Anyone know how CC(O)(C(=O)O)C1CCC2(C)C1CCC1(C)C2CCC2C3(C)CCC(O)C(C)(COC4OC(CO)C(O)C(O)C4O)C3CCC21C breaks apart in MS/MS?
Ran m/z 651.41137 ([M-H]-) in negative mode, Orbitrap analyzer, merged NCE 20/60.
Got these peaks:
intermediate (5–30 %): 651.41302 [C36H59O10-] | dominant (> 30 %): 59.01349 [C2H3O2-]	71.01347 [C3H3O2-]	89.02399 [C3H5O3-]	101.02410 [C4H5O3-]
